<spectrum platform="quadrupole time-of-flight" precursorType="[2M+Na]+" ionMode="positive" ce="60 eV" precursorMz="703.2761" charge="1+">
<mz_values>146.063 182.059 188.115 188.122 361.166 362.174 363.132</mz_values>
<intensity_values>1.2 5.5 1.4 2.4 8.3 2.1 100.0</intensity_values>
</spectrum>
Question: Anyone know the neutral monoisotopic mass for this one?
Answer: 340.1423
Question: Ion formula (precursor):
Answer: C38H40N4NaO8+
Question: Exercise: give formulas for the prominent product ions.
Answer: 363.132 C19H20N2NaO4+, 182.059 C10H9NNaO+
Question: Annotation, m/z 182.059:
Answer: C10H9NNaO+
Question: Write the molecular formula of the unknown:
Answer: C19H20N2O4
Question: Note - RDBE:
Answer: 11
Question: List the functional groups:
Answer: amide, lactam, methoxy, benzene ring
Question: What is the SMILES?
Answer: COc1ccc(OC)c(C(=O)NC2CC(=O)N(c3ccccc3)C2)c1
Question: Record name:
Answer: 2,5-dimethoxy-N-(5-oxo-1-phenylpyrrolidin-3-yl)benzamide
